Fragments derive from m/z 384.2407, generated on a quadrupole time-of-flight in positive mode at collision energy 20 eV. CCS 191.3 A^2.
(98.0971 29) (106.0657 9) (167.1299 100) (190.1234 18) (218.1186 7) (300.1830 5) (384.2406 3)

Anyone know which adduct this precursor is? [M+H]+. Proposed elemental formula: C21H29N5O2. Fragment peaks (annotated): 218.1186 C13H16NO2+; 190.1234 C12H16NO+; 167.1299 C8H15N4+; 106.0657 C7H8N+; 98.0971 C6H12N+. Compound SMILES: CC(C)CC(=O)NC(C(=O)N1CCC(Cn2ccnn2)CC1)c1ccccc1.
